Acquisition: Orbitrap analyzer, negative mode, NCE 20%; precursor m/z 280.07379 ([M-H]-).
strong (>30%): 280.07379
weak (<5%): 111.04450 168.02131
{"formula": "C14H16ClNO3", "precursor_ion": "C14H15ClNO3-", "smiles": "Cc1ccc(C(=O)NC2CCC(C(=O)O)C2)cc1Cl"}
